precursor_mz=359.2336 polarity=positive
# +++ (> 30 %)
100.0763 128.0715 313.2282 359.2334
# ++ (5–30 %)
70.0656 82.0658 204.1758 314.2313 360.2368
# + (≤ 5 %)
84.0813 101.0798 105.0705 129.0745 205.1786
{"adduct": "[M+H]+", "candidate_formulas": "C13H32ClFN6O2 (+1.1 ppm), C21H30N2O3 (+1.9 ppm), C19H32F2N2S (+2.5 ppm), C19H35O4P (-2.7 ppm), C21H33ClF2 (+6.8 ppm); 29 CHNOPSFCl formulas within 10 ppm", "formula": "C21H30N2O3", "fragments": "313.2282 C20H29N2O+; 204.1758 C14H22N+; 128.0715 C6H10NO2+; 100.0763 C5H10NO+; 84.0813 C5H10N+; 82.0658 C5H8N+; 70.0656 C4H8N+", "diagnostic_ions": "84.0813 = tetrahydropyridinium (piperidine type); 70.0656 = pyrrolinium (proline/pyrrolidine immonium)", "groups": "carboxylic acid; amide; tertiary amine; benzene ring; piperidine; pyrrolidine", "smiles": "Cc1ccc(CCC2CCN(C(=O)CN3CCCC3C(=O)O)CC2)cc1", "instrument": "Bruker timsTOF Pro 2", "collision_energy": "20/40/60 eV combined", "ccs": "200.1"}
